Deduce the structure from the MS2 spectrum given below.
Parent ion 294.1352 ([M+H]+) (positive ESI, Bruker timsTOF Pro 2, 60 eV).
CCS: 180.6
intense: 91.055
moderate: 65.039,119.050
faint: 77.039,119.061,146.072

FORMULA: C16H15N5O
GROUPS: amide; benzene ring
SMILES: Cc1cccc(C(=O)Nc2cccc(-n3cnnn3)c2C)c1
